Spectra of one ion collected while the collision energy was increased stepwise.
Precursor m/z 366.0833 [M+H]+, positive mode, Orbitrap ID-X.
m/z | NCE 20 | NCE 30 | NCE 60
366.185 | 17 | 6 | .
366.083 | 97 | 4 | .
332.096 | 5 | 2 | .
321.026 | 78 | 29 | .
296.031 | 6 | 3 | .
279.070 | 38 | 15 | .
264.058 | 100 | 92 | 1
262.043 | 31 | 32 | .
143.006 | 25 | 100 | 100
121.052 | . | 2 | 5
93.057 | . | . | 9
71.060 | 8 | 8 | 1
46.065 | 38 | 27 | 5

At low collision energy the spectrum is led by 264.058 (C14H12ClFNO+); at high energy, 143.006 (C7H5ClF+) takes over.
Formula: C17H17ClFN3OS
Smiles: CCNC(=S)NN=Cc1cccc(OCc2c(F)cccc2Cl)c1
Name: 3-[(2-chloro-6-fluorobenzyl)oxy]benzaldehyde N-ethylthiosemicarbazone
